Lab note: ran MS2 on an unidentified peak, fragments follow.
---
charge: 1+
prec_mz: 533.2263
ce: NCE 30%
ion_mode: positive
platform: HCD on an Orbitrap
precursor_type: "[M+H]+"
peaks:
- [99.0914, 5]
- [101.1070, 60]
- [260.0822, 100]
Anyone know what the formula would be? C29H27F3N6O
Proposed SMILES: C(F)(F)(F)c1cc(NC(=O)c2ccc(C)c(C#Cc3cnc4[nH]ncc4c3)c2)ccc1CN1CCN(C)CC1
